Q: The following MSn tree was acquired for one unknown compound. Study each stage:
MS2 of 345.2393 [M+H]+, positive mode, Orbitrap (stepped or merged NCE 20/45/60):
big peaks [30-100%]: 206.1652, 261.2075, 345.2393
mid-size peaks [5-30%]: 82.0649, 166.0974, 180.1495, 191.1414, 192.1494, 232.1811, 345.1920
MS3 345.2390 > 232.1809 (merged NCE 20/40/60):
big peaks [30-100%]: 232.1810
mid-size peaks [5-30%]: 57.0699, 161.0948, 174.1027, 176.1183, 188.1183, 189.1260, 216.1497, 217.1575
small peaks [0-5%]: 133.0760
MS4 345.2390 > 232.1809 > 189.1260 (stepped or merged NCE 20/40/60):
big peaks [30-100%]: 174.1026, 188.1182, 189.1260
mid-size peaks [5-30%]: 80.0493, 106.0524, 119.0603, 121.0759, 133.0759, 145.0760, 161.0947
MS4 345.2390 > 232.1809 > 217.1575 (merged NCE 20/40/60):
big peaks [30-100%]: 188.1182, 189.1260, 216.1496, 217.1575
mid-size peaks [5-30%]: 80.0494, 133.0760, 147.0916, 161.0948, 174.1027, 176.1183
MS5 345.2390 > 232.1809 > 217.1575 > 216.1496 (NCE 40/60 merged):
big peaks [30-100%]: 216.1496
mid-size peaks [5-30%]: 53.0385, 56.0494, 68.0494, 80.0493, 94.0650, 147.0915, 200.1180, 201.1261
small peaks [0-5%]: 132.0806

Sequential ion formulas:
C18H29N6O+ -(C4H7N3O)-> C14H22N3+ -(C3H7)-> C11H15N3+
C18H29N6O+ -(C4H7N3O)-> C14H22N3+ -(CH3)-> C13H19N3+ -(H)-> C13H18N3+
{"formula": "C18H28N6O", "smiles": "CCc1cc(N2CCN(Cc3nnc(C)o3)CC2)nc(C(C)(C)C)n1"}
